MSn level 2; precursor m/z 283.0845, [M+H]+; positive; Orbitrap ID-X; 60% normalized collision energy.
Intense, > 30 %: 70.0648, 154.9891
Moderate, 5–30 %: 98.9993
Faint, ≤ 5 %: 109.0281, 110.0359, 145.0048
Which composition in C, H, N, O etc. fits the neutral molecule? C13H15ClN2O3
What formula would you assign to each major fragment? 154.9891 C7H4ClO2+; 98.9993 C5H4Cl+; 70.0648 C4H8N+
SMILES: CNC(=O)C1CCCN1C(=O)c1ccc(O)c(Cl)c1
